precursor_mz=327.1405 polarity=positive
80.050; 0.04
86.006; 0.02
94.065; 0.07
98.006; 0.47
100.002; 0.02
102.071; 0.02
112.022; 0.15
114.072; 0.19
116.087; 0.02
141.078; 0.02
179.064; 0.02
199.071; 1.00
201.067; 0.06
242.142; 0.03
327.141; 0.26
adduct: [M+H]+
formula: C13H19FN6OS
fragments: 199.071 C9H12FN2S+, 114.072 C6H9FN+, 112.022 C5H6NS+, 98.006 C4H4NS+, 94.065 C6H8N+
groups: tertiary amine; pyrrolidine; thiazole
smiles: CN(Cc1nc(=O)[nH][nH]1)CC1CC(F)CN1Cc1nccs1
instrument: Bruker timsTOF Pro 2
collision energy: 20/40/60 eV combined
ccs: 168.9
